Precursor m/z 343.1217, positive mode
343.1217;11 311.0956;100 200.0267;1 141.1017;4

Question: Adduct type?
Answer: [M+H]+
Question: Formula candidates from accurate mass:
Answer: C16H20ClFN2O3 (-0.7 ppm), C9H19F5N4O2S (-1.4 ppm), C17H15F5N2 (-3.3 ppm); 35 CHNOPSFCl formulas within 5 ppm
Question: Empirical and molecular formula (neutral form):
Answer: C16H20ClFN2O3
Question: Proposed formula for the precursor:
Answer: C16H21ClFN2O3+
Question: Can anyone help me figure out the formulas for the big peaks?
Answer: 311.0956 C15H17ClFN2O2+, 141.1017 C7H13N2O+
Question: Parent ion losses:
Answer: CH4O (methanol) to 311.0956
Question: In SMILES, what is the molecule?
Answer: COC(=O)N1CCC(CNC(=O)Cc2c(F)cccc2Cl)CC1
Question: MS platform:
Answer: Orbitrap ID-X
Question: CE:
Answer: 15% (normalized)
